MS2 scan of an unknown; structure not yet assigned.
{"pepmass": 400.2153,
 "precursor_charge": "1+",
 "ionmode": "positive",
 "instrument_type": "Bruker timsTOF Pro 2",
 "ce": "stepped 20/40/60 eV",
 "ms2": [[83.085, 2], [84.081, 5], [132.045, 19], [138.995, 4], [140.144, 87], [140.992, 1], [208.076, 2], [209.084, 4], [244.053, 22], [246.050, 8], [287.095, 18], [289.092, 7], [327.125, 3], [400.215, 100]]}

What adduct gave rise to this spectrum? [M+H]+. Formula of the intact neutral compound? C23H30ClN3O. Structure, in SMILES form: CC1(C)CC(NCc2cccc(NC(=O)c3ccccc3Cl)c2)CC(C)(C)N1. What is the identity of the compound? 2-chloro-N-(3-{[(2,2,6,6-tetramethylpiperidin-4-yl)amino]methyl}phenyl)benzamide.
